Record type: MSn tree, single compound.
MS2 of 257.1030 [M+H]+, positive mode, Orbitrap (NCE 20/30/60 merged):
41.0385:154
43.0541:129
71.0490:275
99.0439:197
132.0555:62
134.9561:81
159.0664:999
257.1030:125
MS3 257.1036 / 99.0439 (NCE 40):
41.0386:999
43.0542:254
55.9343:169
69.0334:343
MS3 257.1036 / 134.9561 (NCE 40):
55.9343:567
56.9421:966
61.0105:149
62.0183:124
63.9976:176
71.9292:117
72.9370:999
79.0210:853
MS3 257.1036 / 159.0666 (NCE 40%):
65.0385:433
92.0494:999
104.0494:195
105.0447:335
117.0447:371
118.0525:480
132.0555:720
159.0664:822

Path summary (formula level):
C13H13N4O2+, minus C5H6O2 gives C8H7N4+
Q: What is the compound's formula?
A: C13H12N4O2
Q: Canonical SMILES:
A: c1ccc2c(-c3noc(C4CCOC4)n3)n[nH]c2c1
